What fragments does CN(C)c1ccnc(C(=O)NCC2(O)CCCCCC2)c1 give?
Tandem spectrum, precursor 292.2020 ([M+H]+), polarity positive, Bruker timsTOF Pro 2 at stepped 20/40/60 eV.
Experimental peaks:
dominant (> 30 %): 121.077 [C7H9N2+]; 166.098 [C8H12N3O+]; 274.193 [C16H24N3O+] | intermediate (5–30 %): 79.043 [C5H5N+]; 106.053 [C6H6N2+]; 149.072 [C8H9N2O+]; 167.093; 256.182 [C16H22N3+]; 292.203 [C16H26N3O2+] | minor (≤ 5 %): 67.055 [C5H7+]; 94.066 [C6H8N+]; 109.102 [C8H13+]
